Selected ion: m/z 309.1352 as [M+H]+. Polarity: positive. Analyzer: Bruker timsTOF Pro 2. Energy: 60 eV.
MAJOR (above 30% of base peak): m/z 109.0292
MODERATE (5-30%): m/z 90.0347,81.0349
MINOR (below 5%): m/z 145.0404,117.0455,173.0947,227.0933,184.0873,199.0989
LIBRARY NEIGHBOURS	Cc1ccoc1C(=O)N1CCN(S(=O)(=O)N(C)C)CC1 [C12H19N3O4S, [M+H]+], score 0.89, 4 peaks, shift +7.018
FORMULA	C17H16N4O2
FRAGMENTS	109.0292 C6H5O2+, 90.0347 C6H4N+, 81.0349 C5H5O+
RDBE	12
SMILES	Cc1ccoc1C(=O)Nc1cccc(-c2nc(C3CC3)n[nH]2)c1
